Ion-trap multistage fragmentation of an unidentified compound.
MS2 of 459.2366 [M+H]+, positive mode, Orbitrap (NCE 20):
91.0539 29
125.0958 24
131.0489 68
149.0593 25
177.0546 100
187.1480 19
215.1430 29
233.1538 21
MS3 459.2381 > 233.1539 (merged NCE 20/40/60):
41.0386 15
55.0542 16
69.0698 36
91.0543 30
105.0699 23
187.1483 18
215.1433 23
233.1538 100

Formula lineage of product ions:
C26H35O7+ -(C11H14O5)-> C15H21O2+
formula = C26H34O7
class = Fatty acids and conjugates
smiles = COC1C(OC(=O)C=CC=CC=CC=CC(=O)O)CCC2(CO2)C1C1(C)OC1CC=C(C)C
name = fumagillin
